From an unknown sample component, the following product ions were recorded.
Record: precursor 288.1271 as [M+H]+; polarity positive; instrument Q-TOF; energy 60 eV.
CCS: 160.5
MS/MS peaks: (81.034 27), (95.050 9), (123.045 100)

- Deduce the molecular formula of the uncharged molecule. C13H21NO4S
- Any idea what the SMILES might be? CCS(=O)(=O)CC(C)N(C)C(=O)c1cc(C)oc1C
